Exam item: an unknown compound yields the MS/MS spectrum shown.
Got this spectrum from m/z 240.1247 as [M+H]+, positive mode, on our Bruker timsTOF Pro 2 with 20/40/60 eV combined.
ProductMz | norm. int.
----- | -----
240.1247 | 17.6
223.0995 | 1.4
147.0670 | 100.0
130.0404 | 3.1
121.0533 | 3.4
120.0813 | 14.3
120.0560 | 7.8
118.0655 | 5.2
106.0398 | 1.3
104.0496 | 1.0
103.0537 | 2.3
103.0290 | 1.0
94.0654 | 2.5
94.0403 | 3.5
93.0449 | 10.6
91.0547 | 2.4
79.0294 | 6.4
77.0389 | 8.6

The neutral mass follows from [M+H]+ as 240.1247 - 1.0073 = 239.1174 Da.
Entry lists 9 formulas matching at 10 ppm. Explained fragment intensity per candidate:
C13H13N5 +1.4 ppm, 98%
C10H14FN5O -3.4 ppm, 98%
C12H18ClN3 -6.3 ppm, 40%
Candidate C13H13N5 preferred (+1.4 ppm, RDBE 10); candidates such as C10H14FN5O achieve the same coverage only with more heteroatom kinds.
Identify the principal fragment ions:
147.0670 C7H7N4+, loss of C6H7N
130.0404 C7H4N3+, loss of C6H10N2
120.0813 C8H10N+, loss of C5H4N4
120.0560 C6H6N3+, loss of C7H8N2
118.0655 C8H8N+, loss of C5H6N4
94.0403 C4H4N3+, loss of C9H10N2
93.0449 C5H5N2+, loss of C8H9N3
79.0294 C4H3N2+, loss of C9H11N3
77.0389 C6H5+, loss of C7H9N5; phenyl
Fragment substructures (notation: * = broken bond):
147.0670 *CCNc1nccnc1C#N
120.0813 *CCNc1ccccc1
120.0560 *CCNc1nccnc1*
118.0655 *CCNc1ccccc1
Assigned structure N(CCNc1nccnc1C#N)c1ccccc1; molecular formula C13H13N5.
